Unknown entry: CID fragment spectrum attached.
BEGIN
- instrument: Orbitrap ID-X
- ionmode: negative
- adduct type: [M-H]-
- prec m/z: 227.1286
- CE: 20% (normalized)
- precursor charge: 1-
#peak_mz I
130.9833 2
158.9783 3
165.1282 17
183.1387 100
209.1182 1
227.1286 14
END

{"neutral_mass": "228.1362", "precursor_ion": "C12H19O4-", "fragments": "183.1387 C11H19O2-; 165.1282 C11H17O-", "neutral_losses": "CO2 (carbon dioxide) to 183.1387", "formula": "C12H20O4", "rdbe": "3", "class": "Fatty Acyls / Fatty acids and conjugates", "np_class": "Fatty acids / Fatty Acids and Conjugates", "groups": "carboxylic acid, long alkyl chain", "smiles": "O=C(O)C=CCCCCCCCCC(=O)O", "name": "Traumatic acid"}
